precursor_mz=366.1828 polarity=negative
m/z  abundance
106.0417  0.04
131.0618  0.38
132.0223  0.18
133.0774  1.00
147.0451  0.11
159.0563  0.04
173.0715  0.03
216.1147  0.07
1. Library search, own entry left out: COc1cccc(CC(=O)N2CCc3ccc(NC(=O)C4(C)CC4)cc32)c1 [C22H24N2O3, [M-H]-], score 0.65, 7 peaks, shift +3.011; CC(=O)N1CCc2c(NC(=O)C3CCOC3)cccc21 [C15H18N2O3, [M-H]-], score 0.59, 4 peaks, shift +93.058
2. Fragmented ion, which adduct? [M-H]-
3. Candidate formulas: C21H25N3O3 (+1.3 ppm), C15H27F2N3O5 (-4.9 ppm), C15H30ClN3O5 (+7.3 ppm); 49 CHNOPSFCl formulas within 10 ppm
4. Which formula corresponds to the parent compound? C21H25N3O3
5. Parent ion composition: C21H24N3O3-
6. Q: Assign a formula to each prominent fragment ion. 147.0451 C9H7O2-, 133.0774 C8H9N2-, 131.0618 C8H7N2-
7. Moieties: amide; methoxy; primary amine; benzene ring
8. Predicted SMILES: COc1cccc(CC(=O)N2CCc3ccc(NC(=O)CC(C)N)cc32)c1
9. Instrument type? Bruker timsTOF Pro 2
10. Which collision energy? 60 eV
11. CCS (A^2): 188.8
